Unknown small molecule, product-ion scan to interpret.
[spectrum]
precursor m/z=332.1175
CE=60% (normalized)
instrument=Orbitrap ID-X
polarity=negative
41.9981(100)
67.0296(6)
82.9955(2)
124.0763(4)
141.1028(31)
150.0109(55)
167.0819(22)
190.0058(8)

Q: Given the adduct [M-H]-, what is the neutral mass? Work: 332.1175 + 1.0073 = 333.1248 Da.
Of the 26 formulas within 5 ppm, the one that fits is C17H20ClN3O2 (+1.1 ppm, RDBE 9).
Candidate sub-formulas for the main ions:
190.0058 C10H5ClNO-, loss of C7H14N2O
167.0819 C8H11N2O2-, loss of C9H8ClN
150.0109 C8H5ClN-, loss of C9H14N2O2
141.1028 C7H13N2O-, loss of C10H6ClNO
41.9981 CNO-, loss of C16H19ClN2O; cyanate
Likely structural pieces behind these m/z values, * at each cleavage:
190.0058 *C(=O)Cn1ccc2ccc(Cl)cc21
167.0819 *C(=O)NC1(C(N)=O)CCCCC1
150.0109 *n1ccc2ccc(Cl)cc21
141.1028 *NC1(C(N)=O)CCCCC1
Annotation: NC(=O)C1(NC(=O)Cn2ccc3ccc(Cl)cc32)CCCCC1, C17H20ClN3O2
